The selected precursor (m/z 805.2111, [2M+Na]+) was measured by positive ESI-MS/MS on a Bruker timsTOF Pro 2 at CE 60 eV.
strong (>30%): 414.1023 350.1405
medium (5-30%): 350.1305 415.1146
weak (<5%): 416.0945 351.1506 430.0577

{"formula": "C17H18FN5O3S", "smiles": "O=C1C(NS(=O)(=O)c2cccc(F)c2C#N)CCCN1c1cc(C)nn1C"}
